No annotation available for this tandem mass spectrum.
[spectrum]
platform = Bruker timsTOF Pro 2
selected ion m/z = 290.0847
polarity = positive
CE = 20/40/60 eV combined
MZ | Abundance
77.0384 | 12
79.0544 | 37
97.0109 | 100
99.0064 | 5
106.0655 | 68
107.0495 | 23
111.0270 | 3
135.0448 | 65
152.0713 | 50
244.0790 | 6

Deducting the [M+H]+ adduct from the precursor gives 290.0847 - 1.0073 = 289.0774 Da.
39 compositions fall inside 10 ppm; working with C15H15NO3S (+0.6 ppm; RDBE 9).
What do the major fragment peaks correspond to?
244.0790 C14H14NOS+, loss of formic acid (or H2O + CO) (CH2O2)
152.0713 C8H10NO2+, loss of C7H6OS
135.0448 C8H7O2+, loss of C7H9NOS
107.0495 C7H7O+, loss of C8H9NO2S
106.0655 C7H8N+, loss of C8H8O3S
99.0064 C4H3O3+, loss of C11H13NS
97.0109 C5H5S+, loss of C10H11NO3
79.0544 C6H7+, loss of C9H9NO3S
77.0384 C6H5+, loss of C9H11NO3S; phenyl
Which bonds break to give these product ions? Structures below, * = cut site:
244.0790 *C(NC(=O)CCc1cccs1)c1ccccc1
152.0713 *NC(C(=O)O)c1ccccc1
135.0448 *C(C(=O)O)c1ccccc1
106.0655 *NC(*)c1ccccc1
Annotation: O=C(CCc1cccs1)NC(C(=O)O)c1ccccc1, C15H15NO3S
